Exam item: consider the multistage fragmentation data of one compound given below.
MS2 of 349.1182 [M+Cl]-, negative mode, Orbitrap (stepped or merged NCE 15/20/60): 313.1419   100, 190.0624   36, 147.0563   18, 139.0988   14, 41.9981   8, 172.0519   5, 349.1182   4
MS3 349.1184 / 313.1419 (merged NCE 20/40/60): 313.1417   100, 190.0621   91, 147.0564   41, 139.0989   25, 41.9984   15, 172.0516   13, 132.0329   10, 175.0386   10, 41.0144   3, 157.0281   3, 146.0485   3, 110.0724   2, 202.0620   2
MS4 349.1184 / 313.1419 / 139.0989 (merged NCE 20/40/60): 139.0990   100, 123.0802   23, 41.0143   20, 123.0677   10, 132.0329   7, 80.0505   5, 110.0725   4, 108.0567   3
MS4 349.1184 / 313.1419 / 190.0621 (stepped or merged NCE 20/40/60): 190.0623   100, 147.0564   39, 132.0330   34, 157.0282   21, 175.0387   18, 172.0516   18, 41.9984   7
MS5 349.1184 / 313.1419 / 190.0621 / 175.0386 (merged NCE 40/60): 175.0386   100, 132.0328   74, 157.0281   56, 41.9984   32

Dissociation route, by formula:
C15H18ClN6O2-, minus ClH gives C15H17N6O2-, minus C9H6N2O2 gives C6H11N4-
C15H18ClN6O2-, minus ClH gives C15H17N6O2-, minus C6H9N3 gives C9H8N3O2-, minus CH3 gives C8H5N3O2-
Formula	C15H18N6O2
Smiles	CC(C)c1n[nH]c(CNC(=O)c2ccc3[nH]c(=O)n(C)c3c2)n1
